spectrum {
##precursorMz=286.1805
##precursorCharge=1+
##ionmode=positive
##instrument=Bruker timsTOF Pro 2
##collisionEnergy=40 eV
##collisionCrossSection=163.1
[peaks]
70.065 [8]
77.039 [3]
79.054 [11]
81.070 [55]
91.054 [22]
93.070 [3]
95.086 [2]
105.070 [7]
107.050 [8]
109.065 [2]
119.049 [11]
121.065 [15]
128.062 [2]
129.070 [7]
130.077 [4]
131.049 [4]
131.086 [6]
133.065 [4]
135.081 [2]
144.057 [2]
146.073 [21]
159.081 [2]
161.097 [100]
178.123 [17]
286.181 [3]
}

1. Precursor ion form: [M+H-NH3]+
2. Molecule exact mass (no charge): 302.1994
3. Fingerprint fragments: 91.054 = benzyl/tropylium; 70.065 = pyrrolinium (proline/pyrrolidine immonium)
4. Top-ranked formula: C18H26N2O2
5. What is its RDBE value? 7
6. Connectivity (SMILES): COc1ccccc1C1CCCN1C(=O)C1CCCC(N)C1
